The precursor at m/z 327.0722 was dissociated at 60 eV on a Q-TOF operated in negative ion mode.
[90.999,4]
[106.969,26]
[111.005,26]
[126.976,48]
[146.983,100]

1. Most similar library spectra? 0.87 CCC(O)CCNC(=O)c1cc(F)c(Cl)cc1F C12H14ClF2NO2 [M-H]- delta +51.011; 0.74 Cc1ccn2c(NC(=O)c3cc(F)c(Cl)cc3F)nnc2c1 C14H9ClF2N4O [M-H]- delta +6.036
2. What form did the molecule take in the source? [M-H]-
3. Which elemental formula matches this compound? C15H15ClF2N2O2
4. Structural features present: amide; benzene ring; aryl fluoride; aryl chloride
5. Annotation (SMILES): Cc1noc(C)c1C(C)(C)NC(=O)c1ccc(Cl)c(F)c1F
